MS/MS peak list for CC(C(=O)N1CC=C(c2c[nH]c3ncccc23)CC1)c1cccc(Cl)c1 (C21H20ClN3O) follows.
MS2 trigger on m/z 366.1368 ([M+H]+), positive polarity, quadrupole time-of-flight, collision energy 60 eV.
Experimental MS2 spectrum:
# Ion m/z	abundance (%)
77.0384	3
103.0544	15
119.0609	9
131.0604	12
139.0310	10
143.0599	4
143.0722	2
144.0692	2
145.0758	10
154.0651	9
155.0626	8
156.0687	45
168.0683	4
169.0758	13
170.0713	5
170.0832	6
171.0922	100
181.0755	5
183.0784	3
198.1020	14
